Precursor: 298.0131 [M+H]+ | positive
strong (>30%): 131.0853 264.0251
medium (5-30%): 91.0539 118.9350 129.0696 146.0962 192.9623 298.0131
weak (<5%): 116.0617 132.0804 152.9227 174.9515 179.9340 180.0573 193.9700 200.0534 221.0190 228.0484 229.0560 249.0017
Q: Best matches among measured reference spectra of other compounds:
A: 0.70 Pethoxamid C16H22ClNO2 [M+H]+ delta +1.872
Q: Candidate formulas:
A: C16H5F2NOS (-0.6 ppm), C10H13ClFNO2S2 (-0.7 ppm), C13H12ClNOS2 (+3.2 ppm), C7H14ClF2NO3S2 (-4.5 ppm); 32 CHNOPSFCl formulas within 5 ppm
Q: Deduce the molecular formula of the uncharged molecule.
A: C13H12ClNOS2
Q: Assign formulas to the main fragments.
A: 152.9227 C3H2ClOS2+, 146.0962 C10H12N+, 131.0853 C10H11+, 129.0696 C10H9+, 91.0539 C7H7+
Q: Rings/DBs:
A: 8
Q: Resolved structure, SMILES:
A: CC1c2ccccc2CCN1c1ssc(=O)c1Cl
Q: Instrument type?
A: Orbitrap ID-X
Q: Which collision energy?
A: 30% (normalized)
